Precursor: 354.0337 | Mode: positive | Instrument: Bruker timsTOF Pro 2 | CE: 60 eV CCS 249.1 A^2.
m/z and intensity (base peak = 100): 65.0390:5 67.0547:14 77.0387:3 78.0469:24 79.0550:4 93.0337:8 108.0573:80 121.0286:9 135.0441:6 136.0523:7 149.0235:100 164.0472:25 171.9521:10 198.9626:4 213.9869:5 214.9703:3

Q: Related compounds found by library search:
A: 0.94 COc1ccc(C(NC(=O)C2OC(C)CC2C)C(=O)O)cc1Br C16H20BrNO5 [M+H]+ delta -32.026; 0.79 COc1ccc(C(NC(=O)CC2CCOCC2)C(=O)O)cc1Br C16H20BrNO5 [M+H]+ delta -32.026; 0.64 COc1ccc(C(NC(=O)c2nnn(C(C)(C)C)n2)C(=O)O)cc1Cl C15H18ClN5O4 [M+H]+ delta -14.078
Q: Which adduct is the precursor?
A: [M+H]+
Q: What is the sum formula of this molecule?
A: C15H16BrNO4
Q: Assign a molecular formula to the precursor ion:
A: C15H17BrNO4+
Q: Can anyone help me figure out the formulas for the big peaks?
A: 171.9521 C6H5BrO+; 149.0235 C8H5O3+; 136.0523 C8H8O2+; 135.0441 C8H7O2+; 108.0573 C7H8O+; 93.0337 C6H5O+; 78.0469 C6H6+; 67.0547 C5H7+
Q: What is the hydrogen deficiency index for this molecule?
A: 8
Q: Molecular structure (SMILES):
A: COc1ccc(C(NC(=O)C2CC=CC2)C(=O)O)cc1Br
